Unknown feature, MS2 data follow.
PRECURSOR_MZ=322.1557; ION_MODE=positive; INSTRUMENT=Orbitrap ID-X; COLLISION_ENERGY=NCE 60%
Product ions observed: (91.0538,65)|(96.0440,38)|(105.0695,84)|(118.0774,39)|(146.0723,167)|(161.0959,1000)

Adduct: [M+H]+
Precursor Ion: C19H20N3O2+
Fragments: 161.0959 C11H13O+; 118.0774 C9H10+
Formula: C19H19N3O2
Rdbe: 12
Groups: amide, benzene ring, pyridine
Smiles: CC(C)(C)c1ccc(C(=O)Nc2cc(-c3ccccn3)no2)cc1
Name: 4-TERT-BUTYL-N-[3-(PYRIDIN-2-YL)-1,2-OXAZOL-5-YL]BENZAMIDE
